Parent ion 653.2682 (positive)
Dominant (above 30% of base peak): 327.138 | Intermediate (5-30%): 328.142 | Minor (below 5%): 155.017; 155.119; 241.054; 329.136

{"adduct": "[2M+H]+", "formula": "C15H22N2O4S", "groups": "amide; sulfone; methoxy; primary amine; benzene ring; pyrrolidine", "smiles": "COc1ccc(S(=O)(=O)CC(C)C(=O)N2CCC(N)C2)cc1", "name": "1-(3-aminopyrrolidin-1-yl)-3-(4-methoxybenzenesulfonyl)-2-methylpropan-1-one", "instrument": "Bruker timsTOF Pro 2", "collision_energy": "40 eV", "ccs": "251.1"}
